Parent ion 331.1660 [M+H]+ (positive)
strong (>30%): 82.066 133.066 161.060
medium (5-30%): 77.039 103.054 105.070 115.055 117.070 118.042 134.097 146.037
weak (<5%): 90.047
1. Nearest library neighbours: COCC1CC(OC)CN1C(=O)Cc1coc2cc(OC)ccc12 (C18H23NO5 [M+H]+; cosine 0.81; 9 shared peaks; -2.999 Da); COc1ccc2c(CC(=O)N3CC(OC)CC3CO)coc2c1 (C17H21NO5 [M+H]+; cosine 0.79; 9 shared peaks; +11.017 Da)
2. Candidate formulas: C18H22N2O4 (+2.3 ppm), C15H26ClF3O2 (+4.2 ppm), C18H25ClF2O (+7.6 ppm); 48 CHNOPSFCl formulas within 10 ppm
3. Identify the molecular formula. C18H22N2O4
4. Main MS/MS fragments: 161.060 C10H9O2+, 133.066 C9H9O+, 82.066 C5H8N+
5. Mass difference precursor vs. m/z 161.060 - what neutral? C8H14N2O2
6. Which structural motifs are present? amide; methoxy; secondary amine; benzene ring; morpholine; pyrrolidine; furan
7. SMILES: COc1ccc2c(CC(=O)N3CCOC4(CCNC4)C3)coc2c1
8. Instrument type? Bruker timsTOF Pro 2
9. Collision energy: 60 eV
10. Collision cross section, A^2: 174.8
